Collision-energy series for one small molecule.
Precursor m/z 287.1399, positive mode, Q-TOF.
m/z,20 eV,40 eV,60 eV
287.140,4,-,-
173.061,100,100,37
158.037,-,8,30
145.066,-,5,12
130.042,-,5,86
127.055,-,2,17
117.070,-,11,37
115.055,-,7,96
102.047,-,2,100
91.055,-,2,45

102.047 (C8H6+) becomes the base peak at high energy, while 173.061 (C11H9O2+) holds that role at low energy.
ADDUCT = [M+H]+
FRAGMENTS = 173.061 C11H9O2+; 158.037 C10H6O2+; 145.066 C10H9O+; 130.042 C9H6O+; 127.055 C10H7+; 117.070 C9H9+; 115.055 C9H7+; 102.047 C8H6+
FORMULA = C16H18N2O3
SMILES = CCc1oc2ccccc2c1C(=O)N1CC(C)(C(N)=O)C1
